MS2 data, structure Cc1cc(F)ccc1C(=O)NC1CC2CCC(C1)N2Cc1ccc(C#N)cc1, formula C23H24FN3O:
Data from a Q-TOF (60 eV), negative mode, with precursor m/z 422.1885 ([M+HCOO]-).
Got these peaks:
strong (>30%): 109.046 [C7H6F-]
medium (5-30%): 89.040 [C7H5-] 102.035 [C7H4N-] 266.129 [C16H16N3O-]
weak (<5%): 89.025 116.049 [C8H6N-] 116.052 152.052 [C8H7FNO-] 157.075 [C10H9N2-] 178.067 [C10H9FNO-] 181.074 197.109 376.184 [C23H23FN3O-]
Ion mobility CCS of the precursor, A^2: 207.3
